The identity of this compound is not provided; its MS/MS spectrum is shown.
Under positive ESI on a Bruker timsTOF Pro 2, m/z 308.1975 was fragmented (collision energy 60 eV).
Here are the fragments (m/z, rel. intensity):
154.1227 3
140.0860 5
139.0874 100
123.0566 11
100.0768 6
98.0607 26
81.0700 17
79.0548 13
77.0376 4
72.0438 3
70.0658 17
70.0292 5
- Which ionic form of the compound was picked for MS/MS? [M+H]+
- What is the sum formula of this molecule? C16H25N3O3
- Which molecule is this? 2-[(3,5-dimethyl-1,2-oxazol-4-yl)(methyl)amino]-1-(octahydro-2H-1,4-benzoxazin-4-yl)ethan-1-one
- Structure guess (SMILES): Cc1noc(C)c1N(C)CC(=O)N1CCOC2CCCCC21
